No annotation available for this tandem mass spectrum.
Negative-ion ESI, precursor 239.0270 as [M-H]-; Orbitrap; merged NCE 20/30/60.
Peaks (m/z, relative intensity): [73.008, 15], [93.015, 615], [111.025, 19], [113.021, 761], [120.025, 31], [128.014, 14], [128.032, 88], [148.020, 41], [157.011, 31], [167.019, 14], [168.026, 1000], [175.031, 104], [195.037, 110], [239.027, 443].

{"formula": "C10H6F2N2O3", "name": "1-(2,4-difluorophenyl)-4-hydroxy-1H-pyrazole-3-carboxylic acid", "smiles": "O=C(O)c1nn(-c2ccc(F)cc2F)cc1O"}
